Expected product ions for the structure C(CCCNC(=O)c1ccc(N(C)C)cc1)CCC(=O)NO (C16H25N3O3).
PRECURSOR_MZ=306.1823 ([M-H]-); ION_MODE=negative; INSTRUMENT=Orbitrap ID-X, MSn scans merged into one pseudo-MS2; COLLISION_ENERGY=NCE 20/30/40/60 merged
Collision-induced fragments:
major (30-100%) at m/z 306.181.
moderate (5-30%) at m/z 41.998 / 71.013.
minor (0-5%) at m/z 113.060 / 260.176.
